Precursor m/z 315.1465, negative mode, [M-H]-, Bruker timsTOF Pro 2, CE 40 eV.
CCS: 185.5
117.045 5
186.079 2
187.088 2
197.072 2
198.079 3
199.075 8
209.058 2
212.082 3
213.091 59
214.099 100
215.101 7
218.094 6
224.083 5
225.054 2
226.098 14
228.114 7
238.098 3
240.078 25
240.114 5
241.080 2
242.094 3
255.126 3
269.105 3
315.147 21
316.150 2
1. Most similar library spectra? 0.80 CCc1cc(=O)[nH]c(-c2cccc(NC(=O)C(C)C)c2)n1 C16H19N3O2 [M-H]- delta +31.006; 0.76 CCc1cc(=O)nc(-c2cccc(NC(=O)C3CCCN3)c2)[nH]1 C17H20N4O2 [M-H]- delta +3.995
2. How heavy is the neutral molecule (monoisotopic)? 316.1535
3. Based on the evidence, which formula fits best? C16H20N4O3
4. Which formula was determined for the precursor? C16H19N4O3-
5. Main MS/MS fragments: 240.114 C14H14N3O-; 240.078 C13H10N3O2-; 228.114 C13H14N3O-; 226.098 C13H12N3O-; 214.099 C12H12N3O-
6. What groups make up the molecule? amide, methoxy, primary amine, benzene ring, pyrimidine
7. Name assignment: 2-amino-N-[3-(4-ethyl-6-oxo-1,6-dihydropyrimidin-2-yl)phenyl]-3-methoxypropanamide
8. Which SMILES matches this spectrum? C(N)(COC)C(=O)Nc1cccc(-c2nc(CC)cc(=O)[nH]2)c1
